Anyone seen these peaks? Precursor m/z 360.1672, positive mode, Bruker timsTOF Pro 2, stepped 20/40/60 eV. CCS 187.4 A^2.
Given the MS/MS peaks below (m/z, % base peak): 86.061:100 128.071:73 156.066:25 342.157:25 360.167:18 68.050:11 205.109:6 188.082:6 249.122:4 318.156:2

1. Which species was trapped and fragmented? [M+H]+
2. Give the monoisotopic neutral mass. 359.1594
3. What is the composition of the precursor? C17H22N5O4+
4. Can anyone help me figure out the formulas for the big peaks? 342.157 C17H20N5O3+; 156.066 C7H10NO3+; 128.071 C6H10NO2+; 86.061 C4H8NO+; 68.050 C4H6N+
5. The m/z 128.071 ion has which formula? C6H10NO2+
6. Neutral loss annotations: H2O (water) to 342.157
7. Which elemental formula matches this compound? C17H21N5O4
8. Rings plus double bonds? 10
9. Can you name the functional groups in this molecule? amide; alcohol; benzene ring; pyrrolidine
10. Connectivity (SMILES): CC(=O)N1CC(O)CC1C(=O)NCc1nc(COc2ccccc2)n[nH]1
